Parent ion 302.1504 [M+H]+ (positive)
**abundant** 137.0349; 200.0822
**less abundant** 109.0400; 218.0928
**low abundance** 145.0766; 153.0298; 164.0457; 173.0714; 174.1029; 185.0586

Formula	C16H19N3O3
Smiles	Cn1ncc(C(=O)O)c1C(=O)N1CC2C3C=CC(C3)C2(C)C1
Instrument	Bruker timsTOF Pro 2
Collision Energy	40 eV
Ccs	165.1
